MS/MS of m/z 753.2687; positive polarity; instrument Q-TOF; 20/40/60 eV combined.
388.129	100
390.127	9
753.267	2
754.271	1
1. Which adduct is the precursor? [2M+Na]+
2. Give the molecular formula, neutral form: C19H24ClNO4
3. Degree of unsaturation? 8
